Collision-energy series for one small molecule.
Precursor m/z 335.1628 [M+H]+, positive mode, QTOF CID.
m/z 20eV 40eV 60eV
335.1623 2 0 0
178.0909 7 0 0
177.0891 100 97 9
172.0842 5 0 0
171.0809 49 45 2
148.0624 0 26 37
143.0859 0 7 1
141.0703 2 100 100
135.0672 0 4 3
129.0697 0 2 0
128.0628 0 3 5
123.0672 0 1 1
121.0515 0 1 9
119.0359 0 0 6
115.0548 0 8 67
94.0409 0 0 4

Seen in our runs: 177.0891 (C7H9N6+) tops the low-energy scan, 141.0703 (C11H9+) tops the high-energy scan.
{"formula": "C18H18N6O", "smiles": "COc1ccc2ccccc2c1CNc1nc(N)c2cnn(C)c2n1", "name": "N6-[(2-methoxynaphthalen-1-yl)methyl]-1-methyl-1H-pyrazolo[3,4-d]pyrimidine-4,6-diamine"}
